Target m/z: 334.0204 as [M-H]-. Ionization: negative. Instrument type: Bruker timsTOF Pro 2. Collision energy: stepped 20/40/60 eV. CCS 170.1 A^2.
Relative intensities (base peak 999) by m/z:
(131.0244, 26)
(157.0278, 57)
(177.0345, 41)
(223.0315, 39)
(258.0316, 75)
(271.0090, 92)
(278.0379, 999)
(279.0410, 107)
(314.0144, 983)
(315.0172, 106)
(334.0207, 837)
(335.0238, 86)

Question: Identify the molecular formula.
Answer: C15H8ClF2N3O2
Question: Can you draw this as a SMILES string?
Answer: O=C(Nc1cc2c(=O)[nH]cnc2cc1F)c1ccc(F)c(Cl)c1
Question: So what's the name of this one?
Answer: 3-chloro-4-fluoro-N-(7-fluoro-4-oxo-3,4-dihydroquinazolin-6-yl)benzamide
